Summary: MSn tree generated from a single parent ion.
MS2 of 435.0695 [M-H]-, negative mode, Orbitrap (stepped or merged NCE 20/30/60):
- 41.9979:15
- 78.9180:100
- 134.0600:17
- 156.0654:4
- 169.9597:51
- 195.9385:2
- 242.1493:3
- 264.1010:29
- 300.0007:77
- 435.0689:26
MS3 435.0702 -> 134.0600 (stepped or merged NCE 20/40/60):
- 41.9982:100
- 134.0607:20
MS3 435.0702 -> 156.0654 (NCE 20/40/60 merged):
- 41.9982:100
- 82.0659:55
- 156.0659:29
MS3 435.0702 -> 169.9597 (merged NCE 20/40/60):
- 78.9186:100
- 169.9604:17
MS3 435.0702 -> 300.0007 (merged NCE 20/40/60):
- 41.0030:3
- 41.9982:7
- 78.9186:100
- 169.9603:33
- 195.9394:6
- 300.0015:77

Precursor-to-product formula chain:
C23H20BrN2O2- -(C8H9NO)-> C15H11BrNO-
Formula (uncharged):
C23H21BrN2O2
Structure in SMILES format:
Cc1ccc(C(=O)NC(Cc2ccccc2)C(=O)Nc2ccc(Br)cc2)cc1
